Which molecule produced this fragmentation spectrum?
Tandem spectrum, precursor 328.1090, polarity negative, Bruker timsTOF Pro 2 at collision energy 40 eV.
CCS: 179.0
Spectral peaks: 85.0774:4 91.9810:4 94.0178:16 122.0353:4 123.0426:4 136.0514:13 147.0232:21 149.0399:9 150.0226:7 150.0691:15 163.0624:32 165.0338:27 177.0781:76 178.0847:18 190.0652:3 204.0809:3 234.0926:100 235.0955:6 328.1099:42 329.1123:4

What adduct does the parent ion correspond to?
[M-H]-
What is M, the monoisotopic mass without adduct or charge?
329.1158
Which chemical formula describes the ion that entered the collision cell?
C12H18N5O4S-
Label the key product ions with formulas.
234.0926 C8H16N3O3S-, 177.0781 C8H9N4O-, 165.0338 C4H9N2O3S-, 163.0624 C7H7N4O-, 150.0691 C4H12N3OS-, 150.0226 C4H8NO3S-, 147.0232 C4H7N2O2S-, 136.0514 C6H6N3O-
Deduce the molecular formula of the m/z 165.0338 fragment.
C4H9N2O3S-
Precursor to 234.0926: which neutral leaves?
C4H2N2O
Molecular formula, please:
C12H19N5O4S
What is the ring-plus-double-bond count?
6
Which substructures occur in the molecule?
amide, sulfonamide, piperazine, morpholine, pyrazole
Annotated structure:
O=C(c1cn[nH]c1)N1CCN(S(=O)(=O)N2CCOCC2)CC1
Compound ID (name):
4-{[4-(1H-pyrazole-4-carbonyl)piperazin-1-yl]sulfonyl}morpholine
